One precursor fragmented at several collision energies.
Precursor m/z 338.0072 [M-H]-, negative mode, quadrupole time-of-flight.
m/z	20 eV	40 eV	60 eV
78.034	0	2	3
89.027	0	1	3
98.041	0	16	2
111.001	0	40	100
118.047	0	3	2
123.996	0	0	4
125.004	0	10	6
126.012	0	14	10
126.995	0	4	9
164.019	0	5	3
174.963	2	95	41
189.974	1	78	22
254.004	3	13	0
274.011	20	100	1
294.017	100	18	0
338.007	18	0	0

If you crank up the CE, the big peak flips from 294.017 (C11H11ClF2NO2S-) to 111.001 (C6H4Cl-).
{"fragments": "294.017 C11H11ClF2NO2S-; 274.011 C11H10ClFNO2S-; 189.974 C6H5ClNO2S-; 174.963 C6H4ClO2S-; 111.001 C6H4Cl-; 98.041 C5H5FN-", "formula": "C12H12ClF2NO4S", "smiles": "O=C(O)c1ccc(S(=O)(=O)NC2CCCC2(F)F)c(Cl)c1"}
